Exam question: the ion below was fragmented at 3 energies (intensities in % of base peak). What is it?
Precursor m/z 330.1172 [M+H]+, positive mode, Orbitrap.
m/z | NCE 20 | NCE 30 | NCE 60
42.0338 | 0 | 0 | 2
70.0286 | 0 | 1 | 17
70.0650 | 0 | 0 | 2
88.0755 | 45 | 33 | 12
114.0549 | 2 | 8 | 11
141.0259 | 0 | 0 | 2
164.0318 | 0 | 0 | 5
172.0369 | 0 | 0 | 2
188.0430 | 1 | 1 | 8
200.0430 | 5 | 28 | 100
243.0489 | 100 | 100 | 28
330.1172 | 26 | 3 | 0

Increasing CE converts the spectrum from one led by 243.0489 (C9H6F3N4O+) to one led by 200.0430 (C8H5F3N3+).
Formula	C13H14F3N5O2
Smiles	O=C(NCc1nnc2cc(C(F)(F)F)ccn12)N1CCOCC1
